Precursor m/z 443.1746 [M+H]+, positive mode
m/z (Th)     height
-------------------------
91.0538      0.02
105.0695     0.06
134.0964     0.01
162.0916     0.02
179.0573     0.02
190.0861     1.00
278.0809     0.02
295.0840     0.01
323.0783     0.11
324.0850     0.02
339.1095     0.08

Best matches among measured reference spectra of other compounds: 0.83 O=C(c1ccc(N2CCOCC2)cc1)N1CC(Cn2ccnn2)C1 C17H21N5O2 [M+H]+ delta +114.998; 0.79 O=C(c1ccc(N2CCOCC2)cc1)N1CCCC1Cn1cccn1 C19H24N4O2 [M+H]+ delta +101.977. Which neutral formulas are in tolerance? C25H23ClN6 (+0.1 ppm), C22H26N4O4S (-0.3 ppm), C22H32ClO5P (-0.6 ppm), C17H29F2N2O7P (-1.6 ppm), C15H23FN10O3S (+3.1 ppm); 110 CHNOPSFCl formulas within 5 ppm. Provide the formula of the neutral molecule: C22H26N4O4S. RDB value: 12. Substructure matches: amide, aniline nitrogen, sulfonamide, benzene ring, morpholine. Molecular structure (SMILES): O=C(NCCN1c2ccccc2N(C2CC2)S1(=O)=O)c1ccc(N2CCOCC2)cc1. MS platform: Orbitrap ID-X. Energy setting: NCE 60%.
